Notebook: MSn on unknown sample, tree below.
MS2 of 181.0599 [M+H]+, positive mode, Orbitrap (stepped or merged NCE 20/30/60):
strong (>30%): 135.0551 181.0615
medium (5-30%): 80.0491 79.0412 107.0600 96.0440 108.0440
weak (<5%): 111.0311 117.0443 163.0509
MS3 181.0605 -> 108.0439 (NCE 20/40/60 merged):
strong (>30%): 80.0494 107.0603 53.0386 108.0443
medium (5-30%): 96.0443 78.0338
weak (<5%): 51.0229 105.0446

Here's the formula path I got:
C8H9N2O3+ -(C2H3NO2)-> C6H6NO+
Formula	C8H8N2O3
Smiles	O=C(O)CNC(=O)c1cccnc1
Name	Nicotinuric acid
